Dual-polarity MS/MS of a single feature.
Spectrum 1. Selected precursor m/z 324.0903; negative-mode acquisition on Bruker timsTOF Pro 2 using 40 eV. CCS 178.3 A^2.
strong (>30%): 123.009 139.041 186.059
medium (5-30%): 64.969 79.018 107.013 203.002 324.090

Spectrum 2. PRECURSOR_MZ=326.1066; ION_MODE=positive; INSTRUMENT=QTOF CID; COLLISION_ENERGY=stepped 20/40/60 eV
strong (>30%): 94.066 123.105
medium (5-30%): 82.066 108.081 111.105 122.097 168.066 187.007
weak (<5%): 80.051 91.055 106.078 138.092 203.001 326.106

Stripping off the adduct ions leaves 325.0976 from 324.0903 as [M-H]-; 325.0993 from 326.1066 as [M+H]+.
Formula	C15H19NO5S
Fragments	from the [M-H]- precursor, 186.059 C8H12NO2S-, 139.041 C7H7O3-, 123.009 C6H3O3-, 107.013 C6H3O2-, 79.018 C5H3O-
Smiles	COC(=O)c1cc(S(=O)(=O)NC2C3C4CCC(C4)C23)c(C)o1
